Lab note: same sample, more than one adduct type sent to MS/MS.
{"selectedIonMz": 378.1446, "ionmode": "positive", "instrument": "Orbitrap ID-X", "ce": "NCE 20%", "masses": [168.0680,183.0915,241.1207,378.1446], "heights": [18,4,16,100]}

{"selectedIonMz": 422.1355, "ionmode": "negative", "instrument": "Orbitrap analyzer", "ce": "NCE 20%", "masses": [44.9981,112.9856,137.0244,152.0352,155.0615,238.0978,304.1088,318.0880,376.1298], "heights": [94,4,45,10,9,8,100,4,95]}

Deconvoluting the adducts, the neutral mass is 377.1373 from 378.1446 as [M+H]+; 377.1373 from 422.1355 as [M+HCOO]-.
{"formula": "C21H19N3O4", "fragments": "from the [M+HCOO]- precursor, 376.1298 C21H18N3O4-; 304.1088 C18H14N3O2-; 155.0615 C10H7N2-; 137.0244 C7H5O3-; 44.9981 CHO2-", "smiles": "CC(Oc1ccc2c(c1)OCO2)C(=O)NCc1cccnc1-c1ccncc1"}
